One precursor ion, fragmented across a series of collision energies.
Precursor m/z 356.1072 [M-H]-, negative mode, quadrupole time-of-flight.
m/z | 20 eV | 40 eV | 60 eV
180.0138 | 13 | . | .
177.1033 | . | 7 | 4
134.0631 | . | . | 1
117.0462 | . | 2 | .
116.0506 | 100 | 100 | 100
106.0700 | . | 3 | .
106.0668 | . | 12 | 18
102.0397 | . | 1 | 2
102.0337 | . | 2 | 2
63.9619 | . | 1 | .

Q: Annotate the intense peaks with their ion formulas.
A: 180.0138 C8H6NO2S-, 116.0506 C8H6N-, 106.0668 C7H8N-
Q: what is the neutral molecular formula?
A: C18H19N3O3S
Q: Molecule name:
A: 2-[N-methyl(4-cyanophenyl)methanesulfonamido]-N-(2-methylphenyl)acetamide
Q: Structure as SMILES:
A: Cc1ccccc1NC(=O)CN(C)S(=O)(=O)Cc1ccc(C#N)cc1
